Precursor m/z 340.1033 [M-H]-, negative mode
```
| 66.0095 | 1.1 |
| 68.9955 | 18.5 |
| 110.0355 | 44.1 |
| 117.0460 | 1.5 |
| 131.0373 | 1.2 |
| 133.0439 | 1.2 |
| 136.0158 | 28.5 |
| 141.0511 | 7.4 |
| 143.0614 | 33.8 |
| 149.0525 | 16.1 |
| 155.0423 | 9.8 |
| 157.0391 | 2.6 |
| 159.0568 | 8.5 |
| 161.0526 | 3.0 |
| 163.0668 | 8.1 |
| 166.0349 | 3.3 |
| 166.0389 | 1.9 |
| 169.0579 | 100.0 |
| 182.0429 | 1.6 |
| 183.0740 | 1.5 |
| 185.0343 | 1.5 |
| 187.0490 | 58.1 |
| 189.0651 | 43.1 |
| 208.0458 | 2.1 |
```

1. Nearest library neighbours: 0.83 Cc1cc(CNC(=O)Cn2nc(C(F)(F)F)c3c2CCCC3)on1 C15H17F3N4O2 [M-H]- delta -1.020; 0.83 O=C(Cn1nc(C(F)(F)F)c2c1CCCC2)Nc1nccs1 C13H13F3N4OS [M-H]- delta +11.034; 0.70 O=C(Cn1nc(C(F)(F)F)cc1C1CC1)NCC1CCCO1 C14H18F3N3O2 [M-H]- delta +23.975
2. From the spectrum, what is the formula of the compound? C14H14F3N5O2
3. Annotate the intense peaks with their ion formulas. 189.0651 C8H8F3N2-; 187.0490 C8H6F3N2-; 169.0579 C8H7F2N2-; 143.0614 C9H7N2-; 110.0355 C4H4N3O-
4. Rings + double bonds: 9
5. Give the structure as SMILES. O=C(Cn1nc(C(F)(F)F)c2c1CCCC2)Nc1ccc(O)nn1
6. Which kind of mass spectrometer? Bruker timsTOF Pro 2
7. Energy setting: 60 eV
8. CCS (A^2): 177.4
